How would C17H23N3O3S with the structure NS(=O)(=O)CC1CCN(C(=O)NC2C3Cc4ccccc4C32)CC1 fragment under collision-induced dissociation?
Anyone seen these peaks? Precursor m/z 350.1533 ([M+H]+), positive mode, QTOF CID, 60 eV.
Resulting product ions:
77.039 (25), 79.055 (100), 81.071 (93), 82.030 (4), 82.066 (88), 94.066 (3), 95.050 (28), 96.081 (13), 98.097 (14), 106.066 (17), 107.050 (3), 124.077 (10), 127.055 (10), 128.063 (39), 129.071 (32), 162.059 (2)
CCS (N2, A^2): 184.5
